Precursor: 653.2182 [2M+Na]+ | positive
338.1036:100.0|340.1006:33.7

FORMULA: C17H18ClN3O
INSTRUMENT: Bruker timsTOF Pro 2
COLLISION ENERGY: 20 eV
CCS: 259.0
